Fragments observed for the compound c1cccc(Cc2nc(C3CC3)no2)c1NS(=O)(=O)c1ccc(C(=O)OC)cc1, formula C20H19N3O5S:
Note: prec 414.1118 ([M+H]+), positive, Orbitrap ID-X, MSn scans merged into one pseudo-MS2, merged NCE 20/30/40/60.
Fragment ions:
169.0761	999	C11H9N2+
215.1055	547
197.0710	505	C12H9N2O+
198.0788	353
104.0494	261	C7H6N+
115.0542	252
414.1117	226	C20H20N3O5S+
133.0523	214
199.0061	196	C8H7O4S+
83.0603	157	C4H7N2+
163.0504	153
214.0976	148	C12H12N3O+
